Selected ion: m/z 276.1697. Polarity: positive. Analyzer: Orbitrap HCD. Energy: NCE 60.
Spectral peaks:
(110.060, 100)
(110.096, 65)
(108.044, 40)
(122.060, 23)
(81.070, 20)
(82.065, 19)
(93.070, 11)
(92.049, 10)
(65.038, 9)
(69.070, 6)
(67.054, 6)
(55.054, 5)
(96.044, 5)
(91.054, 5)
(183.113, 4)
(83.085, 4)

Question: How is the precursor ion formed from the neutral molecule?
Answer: [M+H]+
Question: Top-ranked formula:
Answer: C15H21N3O2
Question: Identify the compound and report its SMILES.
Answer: C1CCC2(NC(=O)COCc3ccccn3)CCNC12
